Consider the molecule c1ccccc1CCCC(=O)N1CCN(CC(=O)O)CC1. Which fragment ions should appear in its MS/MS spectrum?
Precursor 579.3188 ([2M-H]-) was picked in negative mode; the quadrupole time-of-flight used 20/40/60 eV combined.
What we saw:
141.102[2] [C7H13N2O-]  143.081[8] [C6H11N2O2-]  143.086[2]  289.156[100]
